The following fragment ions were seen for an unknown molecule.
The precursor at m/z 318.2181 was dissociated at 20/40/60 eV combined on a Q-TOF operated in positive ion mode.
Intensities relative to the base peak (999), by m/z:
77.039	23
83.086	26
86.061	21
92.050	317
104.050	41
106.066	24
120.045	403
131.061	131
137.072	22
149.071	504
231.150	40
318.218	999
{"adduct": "[M+H]+", "formula": "C18H27N3O2", "smiles": "CC(C)(CNC(=O)c1ccc(CN2CCOCC2)cn1)C1CC1"}
